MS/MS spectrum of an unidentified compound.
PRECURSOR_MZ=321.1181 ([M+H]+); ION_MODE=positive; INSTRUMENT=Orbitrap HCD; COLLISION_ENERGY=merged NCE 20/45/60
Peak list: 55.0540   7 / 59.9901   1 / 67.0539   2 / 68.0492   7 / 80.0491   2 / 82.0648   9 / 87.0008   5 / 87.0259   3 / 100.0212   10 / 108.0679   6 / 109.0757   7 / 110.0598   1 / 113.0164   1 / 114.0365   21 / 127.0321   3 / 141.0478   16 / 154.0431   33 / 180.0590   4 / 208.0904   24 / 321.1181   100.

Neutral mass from [M+H]+: 321.1181 - 1.0073 = 320.1108 Da.
Candidates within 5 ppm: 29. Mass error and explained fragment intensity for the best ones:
C15H17FN4OS +0.4 ppm, 100%
C12H18F2N4O2S -3.2 ppm, 100%
C18H16N4S +3.9 ppm, 99%
C13H22FN2O2PS -4.8 ppm, 100%
C15H17FN4OS and C12H18F2N4O2S explain the fragments about equally well. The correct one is C15H17FN4OS (+0.4 ppm, RDBE 9).
So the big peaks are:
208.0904 C10H14N3S+, loss of C5H4FNO
154.0431 C6H8N3S+, loss of C9H10FNO
82.0648 C5H8N+, loss of C10H10FN3OS
68.0492 C4H6N+, loss of C11H12FN3OS
55.0540 C4H7+, loss of C11H11FN4OS
Matched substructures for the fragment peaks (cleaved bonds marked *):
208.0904 *CC1CCN(c2nc(C3CC3)ns2)C1
82.0648 *CC1CCN(*)C1
68.0492 *C1CCN(*)C1
So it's Fc1ccc(OCC2CCN(c3nc(C4CC4)ns3)C2)nc1, which fits C15H17FN4OS.
